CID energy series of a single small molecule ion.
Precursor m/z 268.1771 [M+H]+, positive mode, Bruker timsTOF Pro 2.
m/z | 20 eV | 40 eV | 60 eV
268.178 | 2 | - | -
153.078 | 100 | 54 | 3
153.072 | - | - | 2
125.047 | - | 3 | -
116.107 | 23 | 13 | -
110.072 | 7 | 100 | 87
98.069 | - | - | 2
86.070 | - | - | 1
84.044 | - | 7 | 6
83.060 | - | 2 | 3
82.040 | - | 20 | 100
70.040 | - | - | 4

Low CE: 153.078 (C6H9N4O+) most intense. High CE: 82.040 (C3H4N3+) most intense.
- Which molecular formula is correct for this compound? C12H21N5O2
- SMILES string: C(C)n1cnnc1CNC(=O)N1CC(C)OCC1C
- Known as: N-[(4-ethyl-4H-1,2,4-triazol-3-yl)methyl]-2,5-dimethylmorpholine-4-carboxamide
